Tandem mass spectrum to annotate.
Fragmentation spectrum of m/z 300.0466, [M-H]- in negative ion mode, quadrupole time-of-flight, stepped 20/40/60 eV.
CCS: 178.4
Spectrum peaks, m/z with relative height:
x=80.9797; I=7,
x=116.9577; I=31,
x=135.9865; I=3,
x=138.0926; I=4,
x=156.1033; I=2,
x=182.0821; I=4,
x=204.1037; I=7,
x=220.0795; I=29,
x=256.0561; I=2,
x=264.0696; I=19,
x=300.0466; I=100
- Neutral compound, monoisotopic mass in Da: 301.0539
- What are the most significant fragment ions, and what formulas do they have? 264.0696 C13H14NO3S-; 220.0795 C12H14NOS-; 116.9577 C4H2ClS-
- Elemental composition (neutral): C13H16ClNO3S
- DBE: 6
- Structure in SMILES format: O=C(c1ccc(Cl)s1)N1CCCC(CCC(=O)O)C1
